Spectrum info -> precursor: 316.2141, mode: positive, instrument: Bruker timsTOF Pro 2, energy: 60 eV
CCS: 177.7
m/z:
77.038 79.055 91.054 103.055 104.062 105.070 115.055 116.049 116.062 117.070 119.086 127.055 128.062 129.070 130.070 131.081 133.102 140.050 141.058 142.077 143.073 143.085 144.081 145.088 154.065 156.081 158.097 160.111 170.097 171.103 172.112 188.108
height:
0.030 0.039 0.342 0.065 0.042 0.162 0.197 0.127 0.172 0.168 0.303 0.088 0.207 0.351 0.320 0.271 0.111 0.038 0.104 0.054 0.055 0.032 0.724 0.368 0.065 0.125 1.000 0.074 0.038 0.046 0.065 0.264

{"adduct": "[M+H]+", "neutral_mass": "315.2059", "precursor_ion": "C17H26N5O+", "fragments": "158.097 C11H12N+, 145.088 C10H11N+, 144.081 C10H10N+", "diagnostic_ions": "91.054 = benzyl/tropylium", "formula": "C17H25N5O", "rdbe": "8", "groups": "tertiary amine; benzene ring; morpholine", "smiles": "CCCn1nnnc1CN1CCOC(c2ccc(C)cc2C)C1"}
